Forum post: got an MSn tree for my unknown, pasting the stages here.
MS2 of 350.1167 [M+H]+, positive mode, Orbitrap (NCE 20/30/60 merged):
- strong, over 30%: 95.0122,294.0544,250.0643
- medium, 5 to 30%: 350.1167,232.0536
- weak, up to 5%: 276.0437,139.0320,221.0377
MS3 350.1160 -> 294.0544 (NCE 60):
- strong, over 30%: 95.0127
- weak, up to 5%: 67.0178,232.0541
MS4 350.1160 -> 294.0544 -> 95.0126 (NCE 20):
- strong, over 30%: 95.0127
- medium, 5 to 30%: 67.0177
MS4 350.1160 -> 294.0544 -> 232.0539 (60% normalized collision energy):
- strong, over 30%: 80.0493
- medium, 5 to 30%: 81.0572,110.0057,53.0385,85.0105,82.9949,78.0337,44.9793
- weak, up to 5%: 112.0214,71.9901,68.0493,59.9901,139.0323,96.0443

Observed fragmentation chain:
C16H20N3O4S+ -(C4H8)-> C12H12N3O4S+ -(C7H9N3O2S)-> C5H3O2+
C16H20N3O4S+ -(C4H8)-> C12H12N3O4S+ -(CH2O3)-> C11H10N3OS+
FORMULA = C16H19N3O4S
SMILES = CC(C)(C)OC(=O)N1CCc2nc(NC(=O)c3ccoc3)sc2C1
